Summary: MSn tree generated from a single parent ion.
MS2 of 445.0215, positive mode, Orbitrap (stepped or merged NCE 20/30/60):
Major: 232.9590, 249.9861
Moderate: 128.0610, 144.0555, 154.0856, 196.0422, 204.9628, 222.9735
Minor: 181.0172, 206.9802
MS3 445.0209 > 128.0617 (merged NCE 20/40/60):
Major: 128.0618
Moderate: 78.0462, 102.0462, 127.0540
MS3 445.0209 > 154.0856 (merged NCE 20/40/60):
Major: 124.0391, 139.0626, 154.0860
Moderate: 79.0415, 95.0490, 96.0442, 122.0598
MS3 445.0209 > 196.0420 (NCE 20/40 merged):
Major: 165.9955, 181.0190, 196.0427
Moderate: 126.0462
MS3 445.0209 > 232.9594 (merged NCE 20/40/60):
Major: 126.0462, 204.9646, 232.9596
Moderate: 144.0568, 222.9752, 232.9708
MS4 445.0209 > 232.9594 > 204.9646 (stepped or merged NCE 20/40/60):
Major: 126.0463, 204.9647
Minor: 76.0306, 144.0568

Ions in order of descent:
C20H18BrN2O3S+ -(C10H10BrN2O3S)-> C10H8+
C20H18BrN2O3S+ -(C12H6BrNOS)-> C8H12NO2+
C20H18BrN2O3S+ -(C11H8BrNO)-> C9H10NO2S+
C20H18BrN2O3S+ -(C9H12N2O2S)-> C11H6BrO+ -(CO)-> C10H6Br+
{"adduct": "[M+H]+", "formula": "C20H17BrN2O3S", "smiles": "COc1ccc(NC(=S)NC(=O)c2cccc3c(Br)cccc23)c(OC)c1", "name": "5-bromo-N-[(2,4-dimethoxyphenyl)carbamothioyl]naphthalene-1-carboxamide"}
